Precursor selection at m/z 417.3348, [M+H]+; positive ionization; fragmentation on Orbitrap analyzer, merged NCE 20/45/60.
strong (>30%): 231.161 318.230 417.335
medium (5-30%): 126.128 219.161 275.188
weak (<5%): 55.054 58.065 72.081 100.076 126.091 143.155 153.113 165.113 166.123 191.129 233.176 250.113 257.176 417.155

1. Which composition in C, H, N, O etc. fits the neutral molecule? C23H40N6O
2. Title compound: N-[2-(AZEPAN-1-YL)ETHYL]-3-{1-[6-(PROPYLAMINO)PYRIMIDIN-4-YL]PIPERIDIN-3-YL}PROPANAMIDE
3. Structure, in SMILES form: CCCNc1cc(N2CCCC(CCC(=O)NCCN3CCCCCC3)C2)ncn1
